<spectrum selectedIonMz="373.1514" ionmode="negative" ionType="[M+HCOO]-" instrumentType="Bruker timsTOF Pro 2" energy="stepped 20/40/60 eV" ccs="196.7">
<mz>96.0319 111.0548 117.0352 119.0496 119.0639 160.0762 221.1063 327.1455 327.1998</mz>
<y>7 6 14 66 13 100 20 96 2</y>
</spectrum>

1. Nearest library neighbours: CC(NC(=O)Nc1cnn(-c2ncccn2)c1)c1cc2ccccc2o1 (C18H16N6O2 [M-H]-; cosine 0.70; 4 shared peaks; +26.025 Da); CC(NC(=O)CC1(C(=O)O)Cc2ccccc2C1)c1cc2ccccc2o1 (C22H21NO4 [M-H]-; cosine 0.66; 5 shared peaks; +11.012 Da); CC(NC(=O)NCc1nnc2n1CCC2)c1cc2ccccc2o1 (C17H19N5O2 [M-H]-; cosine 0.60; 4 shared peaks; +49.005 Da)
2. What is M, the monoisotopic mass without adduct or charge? 328.1535
3. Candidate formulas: C17H20N4O3 (-1.0 ppm), C14H26F2O4S (+3.7 ppm), C18H18F2N4 (+9.9 ppm); 44 CHNOPSFCl formulas within 10 ppm
4. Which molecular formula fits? C17H20N4O3
5. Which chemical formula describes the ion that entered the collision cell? C18H21N4O5-
6. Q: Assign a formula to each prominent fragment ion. 327.1455 C17H19N4O3-, 160.0762 C10H10NO-, 119.0496 C8H7O-, 117.0352 C8H5O-, 111.0548 C5H7N2O-
7. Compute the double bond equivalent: 10
8. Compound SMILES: COc1nn(C)cc1CNC(=O)NC(C)c1cc2ccccc2o1
